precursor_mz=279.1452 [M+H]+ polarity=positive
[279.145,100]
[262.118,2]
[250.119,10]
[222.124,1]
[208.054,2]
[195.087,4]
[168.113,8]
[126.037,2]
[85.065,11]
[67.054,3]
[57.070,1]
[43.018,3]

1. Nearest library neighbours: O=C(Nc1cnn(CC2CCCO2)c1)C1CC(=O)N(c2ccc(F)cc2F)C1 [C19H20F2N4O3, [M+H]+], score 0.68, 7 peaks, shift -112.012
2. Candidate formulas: C13H18N4O3 (+0.1 ppm), C10H19FN4O4 (-4.0 ppm), C12H22O7 (+4.9 ppm); 7 CHNOPSFCl formulas within 5 ppm
3. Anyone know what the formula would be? C13H18N4O3
4. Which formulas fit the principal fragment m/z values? 250.119 C12H16N3O3+; 168.113 C8H14N3O+; 85.065 C5H9O+
5. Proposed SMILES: O=C1CC(C(=O)Nc2cnn(CC3CCCO3)c2)CN1
6. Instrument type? Orbitrap ID-X
7. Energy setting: 20% (normalized)
